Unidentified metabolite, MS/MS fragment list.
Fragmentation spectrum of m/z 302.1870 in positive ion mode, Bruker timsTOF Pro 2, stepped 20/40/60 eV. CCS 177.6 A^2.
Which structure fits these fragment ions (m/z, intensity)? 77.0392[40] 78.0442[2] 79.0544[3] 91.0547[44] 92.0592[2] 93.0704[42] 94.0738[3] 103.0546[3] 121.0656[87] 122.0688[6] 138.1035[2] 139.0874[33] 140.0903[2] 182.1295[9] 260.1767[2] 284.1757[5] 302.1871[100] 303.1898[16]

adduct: [M+H]+
formula: C17H23N3O2
smiles: Cc1nnc(C2CCCN(Cc3ccc(CO)cc3)C2C)o1
